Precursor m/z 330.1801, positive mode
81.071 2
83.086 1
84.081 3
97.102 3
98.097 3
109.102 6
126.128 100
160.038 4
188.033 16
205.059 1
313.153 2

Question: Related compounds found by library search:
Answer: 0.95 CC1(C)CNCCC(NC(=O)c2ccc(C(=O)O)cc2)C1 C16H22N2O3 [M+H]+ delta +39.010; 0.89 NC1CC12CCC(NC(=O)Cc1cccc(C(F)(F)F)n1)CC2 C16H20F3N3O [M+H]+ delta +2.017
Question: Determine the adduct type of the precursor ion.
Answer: [M+H]+
Question: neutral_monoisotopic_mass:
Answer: 329.1715
Question: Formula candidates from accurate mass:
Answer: C16H22F3N3O (+4.0 ppm), C10H25ClFN7O2 (-4.3 ppm), C13H29ClFN3OS (+7.4 ppm), C16H28NO4P (-8.4 ppm); 33 CHNOPSFCl formulas within 10 ppm
Question: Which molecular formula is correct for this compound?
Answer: C16H22F3N3O
Question: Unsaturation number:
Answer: 6
Question: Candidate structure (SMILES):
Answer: Cc1ncc(C(F)(F)F)cc1C(=O)NC1CCNCC(C)(C)C1
Question: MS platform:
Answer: Bruker timsTOF Pro 2
Question: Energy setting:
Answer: 40 eV
